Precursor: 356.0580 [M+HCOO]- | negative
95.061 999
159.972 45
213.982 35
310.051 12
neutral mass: 311.0592
candidate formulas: C10H16ClFN3O3P (-1.2 ppm), C14H15Cl2N3O (+1.9 ppm), C13H15ClN3O2P (+2.4 ppm); 30 CHNOPSFCl formulas within 5 ppm
formula: C14H15Cl2N3O
smiles: Cc1cc(C)n(CCC(=O)Nc2cc(Cl)cc(Cl)c2)n1
instrument: Orbitrap ID-X
collision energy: NCE 60
